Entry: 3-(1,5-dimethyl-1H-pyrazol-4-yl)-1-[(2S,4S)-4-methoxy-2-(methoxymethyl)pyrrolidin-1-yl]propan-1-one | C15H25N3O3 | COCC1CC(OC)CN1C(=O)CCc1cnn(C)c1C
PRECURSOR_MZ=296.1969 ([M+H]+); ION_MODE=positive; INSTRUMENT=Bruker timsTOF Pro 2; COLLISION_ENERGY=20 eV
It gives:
30-100% at m/z 296.1976 [C15H26N3O3+], 264.1712 [C14H22N3O2+], 146.1182 [C7H16NO2+].
5-30% at m/z 114.0920 [C6H12NO+], 109.0767 [C6H9N2+].
0-5% at m/z 151.0872 [C8H11N2O+], 82.0661 [C5H8N+].
